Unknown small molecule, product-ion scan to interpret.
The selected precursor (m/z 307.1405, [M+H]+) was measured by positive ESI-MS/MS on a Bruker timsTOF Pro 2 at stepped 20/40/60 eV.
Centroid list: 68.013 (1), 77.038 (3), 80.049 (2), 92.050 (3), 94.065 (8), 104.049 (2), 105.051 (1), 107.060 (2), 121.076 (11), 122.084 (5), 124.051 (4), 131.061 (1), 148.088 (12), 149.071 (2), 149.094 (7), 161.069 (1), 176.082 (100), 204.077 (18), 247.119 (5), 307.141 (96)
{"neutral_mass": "306.1328", "precursor_ion": "C14H19N4O4+", "fragments": "247.119 C12H15N4O2+, 204.077 C10H10N3O2+, 176.082 C9H10N3O+, 148.088 C8H10N3+", "formula": "C14H18N4O4", "rdbe": "8", "groups": "ester; amide; methoxy; pyrazole; pyrimidine", "smiles": "C(C(=O)NC(C)C(=O)OC)c1c(C)nc2cc(=O)[nH]n2c1C", "name": "methyl (2S)-2-(2-{5,7-dimethyl-2-oxo-1H,2H-pyrazolo[1,5-a]pyrimidin-6-yl}acetamido)propanoate"}
